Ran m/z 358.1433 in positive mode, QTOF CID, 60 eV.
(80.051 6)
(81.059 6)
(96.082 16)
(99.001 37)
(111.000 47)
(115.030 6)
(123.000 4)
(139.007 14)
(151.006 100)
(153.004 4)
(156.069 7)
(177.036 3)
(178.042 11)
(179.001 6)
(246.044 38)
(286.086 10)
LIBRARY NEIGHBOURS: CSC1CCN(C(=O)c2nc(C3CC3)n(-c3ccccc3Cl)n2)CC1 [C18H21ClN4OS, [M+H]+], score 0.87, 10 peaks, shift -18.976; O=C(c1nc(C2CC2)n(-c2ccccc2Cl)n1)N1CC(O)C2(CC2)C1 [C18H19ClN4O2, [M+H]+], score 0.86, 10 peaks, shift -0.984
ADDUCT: [M+H]+
FORMULA: C18H20ClN5O
FRAGMENTS: 246.044 C12H9ClN3O+; 111.000 C6H4Cl+; 96.082 C6H10N+
NAME: 3-[(3aS,6aS)-octahydropyrrolo[2,3-c]pyrrole-1-carbonyl]-1-(2-chlorophenyl)-5-cyclopropyl-1H-1,2,4-triazole
SMILES: O=C(c1nc(C2CC2)n(-c2ccccc2Cl)n1)N1CCC2CNCC21
